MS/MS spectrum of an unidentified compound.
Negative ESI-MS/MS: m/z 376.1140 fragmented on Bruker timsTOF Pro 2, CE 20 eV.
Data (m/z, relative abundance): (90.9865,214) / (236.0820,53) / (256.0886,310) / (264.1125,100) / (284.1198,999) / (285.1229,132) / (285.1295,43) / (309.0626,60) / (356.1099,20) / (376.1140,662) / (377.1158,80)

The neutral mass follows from [M-H]- as 376.1140 + 1.0073 = 377.1213 Da.
Of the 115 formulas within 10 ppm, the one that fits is C18H20FN3O3S (+0.9 ppm, RDBE 10).
Major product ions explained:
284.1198 C16H15FN3O-, loss of C2H4O2S
264.1125 C16H14N3O-, loss of C2H5FO2S
256.0886 C14H11FN3O-, loss of C4H8O2S
236.0820 C14H10N3O-, loss of C4H9FO2S
90.9865 C2H3O2S-, loss of C16H16FN3O
For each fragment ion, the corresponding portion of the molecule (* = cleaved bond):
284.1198 *N(CC(*)(C)C)C(=O)c1cccnc1Nc1ccccc1F
90.9865 *CCS(*)(=O)=O
Conclusion: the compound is CC1(C)CN(C(=O)c2cccnc2Nc2ccccc2F)CCS1(=O)=O, formula C18H20FN3O3S.
